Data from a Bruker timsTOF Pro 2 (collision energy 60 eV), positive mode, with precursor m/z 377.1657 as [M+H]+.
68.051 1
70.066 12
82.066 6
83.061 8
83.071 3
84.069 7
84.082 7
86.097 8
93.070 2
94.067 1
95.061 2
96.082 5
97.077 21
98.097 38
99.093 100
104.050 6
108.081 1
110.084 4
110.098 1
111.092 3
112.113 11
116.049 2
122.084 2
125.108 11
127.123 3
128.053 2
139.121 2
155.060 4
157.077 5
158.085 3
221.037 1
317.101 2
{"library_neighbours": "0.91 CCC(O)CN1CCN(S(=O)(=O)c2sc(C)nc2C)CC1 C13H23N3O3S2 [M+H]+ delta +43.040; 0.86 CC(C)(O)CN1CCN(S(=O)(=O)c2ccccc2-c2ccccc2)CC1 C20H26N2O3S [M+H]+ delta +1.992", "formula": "C18H24N4O3S", "precursor_ion": "C18H25N4O3S+", "fragments": "99.093 C5H11N2+; 98.097 C6H12N+; 97.077 C5H9N2+", "smiles": "c1nc(-c2ccccc2)ncc1S(=O)(=O)N1CCN(CC(O)CC)CC1"}
